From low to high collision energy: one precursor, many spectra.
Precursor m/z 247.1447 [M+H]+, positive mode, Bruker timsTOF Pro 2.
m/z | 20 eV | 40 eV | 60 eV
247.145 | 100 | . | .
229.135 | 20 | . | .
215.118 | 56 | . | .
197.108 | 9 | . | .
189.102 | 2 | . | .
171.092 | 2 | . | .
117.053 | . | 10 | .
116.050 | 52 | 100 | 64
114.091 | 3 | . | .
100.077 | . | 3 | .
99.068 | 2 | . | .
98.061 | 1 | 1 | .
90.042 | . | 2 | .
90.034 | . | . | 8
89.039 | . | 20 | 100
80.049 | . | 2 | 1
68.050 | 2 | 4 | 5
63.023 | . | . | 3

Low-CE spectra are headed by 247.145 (C14H19N2O2+); high-CE spectra are headed by 89.039 (C7H5+).
Fragments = 229.135 C14H17N2O+; 215.118 C13H15N2O+; 116.050 C8H6N+; 89.039 C7H5+
Formula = C14H18N2O2
Smiles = COC1CC(CO)N(Cc2ccc(C#N)cc2)C1
